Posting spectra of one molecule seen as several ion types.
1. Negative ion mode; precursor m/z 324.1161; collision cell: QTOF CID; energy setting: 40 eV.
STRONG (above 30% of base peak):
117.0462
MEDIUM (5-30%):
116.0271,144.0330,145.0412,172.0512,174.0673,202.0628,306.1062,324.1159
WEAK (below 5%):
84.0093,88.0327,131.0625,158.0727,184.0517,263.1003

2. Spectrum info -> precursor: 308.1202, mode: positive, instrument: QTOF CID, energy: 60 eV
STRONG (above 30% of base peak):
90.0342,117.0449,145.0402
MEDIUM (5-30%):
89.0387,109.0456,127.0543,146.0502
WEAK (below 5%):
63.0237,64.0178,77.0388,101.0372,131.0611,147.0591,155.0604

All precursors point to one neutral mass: 325.1234 from 324.1161 as [M-H]-; 325.1235 from 308.1202 as [M+H-H2O]+.
Formula: C18H16FN3O2
Fragments: from the [M-H]- precursor, 306.1062 C18H13FN3O-, 202.0628 C10H8N3O2-, 174.0673 C9H8N3O-, 144.0330 C8H4N2O-, 117.0462 C7H5N2-
Smiles: c1(C2CC(O)CN2C(=O)c2n[nH]c3ccccc23)ccc(F)cc1
Name: 5-(4-fluorophenyl)-1-(1H-indazole-3-carbonyl)pyrrolidin-3-ol
